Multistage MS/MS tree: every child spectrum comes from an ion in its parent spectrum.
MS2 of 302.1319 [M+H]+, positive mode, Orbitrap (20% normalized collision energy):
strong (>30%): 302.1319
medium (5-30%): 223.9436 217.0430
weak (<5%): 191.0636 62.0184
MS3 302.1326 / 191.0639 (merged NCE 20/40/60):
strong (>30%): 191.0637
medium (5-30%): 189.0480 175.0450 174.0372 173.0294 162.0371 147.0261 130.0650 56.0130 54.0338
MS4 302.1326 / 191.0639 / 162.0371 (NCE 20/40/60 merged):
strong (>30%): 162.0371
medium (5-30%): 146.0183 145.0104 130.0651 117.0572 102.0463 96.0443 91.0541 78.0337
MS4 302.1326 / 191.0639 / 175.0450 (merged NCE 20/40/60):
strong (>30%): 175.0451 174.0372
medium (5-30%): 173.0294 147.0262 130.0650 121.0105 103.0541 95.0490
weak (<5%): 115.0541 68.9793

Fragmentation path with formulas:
C16H20N3OS+, minus C6H9NO gives C10H11N2S+, minus CH3N gives C9H8NS+
C16H20N3OS+, minus C6H9NO gives C10H11N2S+, minus H2N gives C10H9NS+
Question: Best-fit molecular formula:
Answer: C16H19N3OS
Question: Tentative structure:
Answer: O=C(NCc1cncc(-c2cccs2)c1)NC1CCCC1
